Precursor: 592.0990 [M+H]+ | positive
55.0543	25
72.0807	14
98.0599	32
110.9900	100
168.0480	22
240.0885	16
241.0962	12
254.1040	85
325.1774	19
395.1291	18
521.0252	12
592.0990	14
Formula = C23H26IN7O2S
Class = Benzene and substituted derivatives / N-phenylureas
Smiles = O=C(NCCCNc1nc(Nc2cccc(NC(=O)N3CCCC3)c2)ncc1I)c1cccs1
Instrument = Orbitrap ID-X
Collision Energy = NCE 20/30/60 merged
